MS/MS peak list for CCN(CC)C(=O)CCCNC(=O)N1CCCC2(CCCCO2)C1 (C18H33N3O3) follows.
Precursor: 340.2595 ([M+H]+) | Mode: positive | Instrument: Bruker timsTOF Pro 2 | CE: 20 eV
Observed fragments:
156.139|100.0 C9H18NO+
185.129|81.4 C9H17N2O2+
340.261|31.8 C18H34N3O3+
142.124|7.9 C8H16NO+
Ion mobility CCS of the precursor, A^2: 185.8
